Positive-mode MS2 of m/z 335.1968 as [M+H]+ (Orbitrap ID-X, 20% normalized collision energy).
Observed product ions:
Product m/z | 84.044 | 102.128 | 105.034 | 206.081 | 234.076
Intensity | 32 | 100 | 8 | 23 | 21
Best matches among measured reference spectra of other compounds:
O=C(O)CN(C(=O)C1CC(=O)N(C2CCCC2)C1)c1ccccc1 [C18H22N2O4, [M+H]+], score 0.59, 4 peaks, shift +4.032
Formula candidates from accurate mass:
C18H26N2O4 (+0.8 ppm), C15H27FN2O5 (-2.6 ppm), C12H27N6O3P (+3.9 ppm); 14 CHNOPSFCl formulas within 5 ppm
So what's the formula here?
C18H26N2O4
Assigned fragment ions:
234.076 C12H12NO4+; 206.081 C11H12NO3+; 105.034 C7H5O+; 102.128 C6H16N+; 84.044 C4H6NO+
Which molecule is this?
proglumide
2D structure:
CCCN(CCC)C(=O)C(CCC(=O)O)NC(=O)c1ccccc1
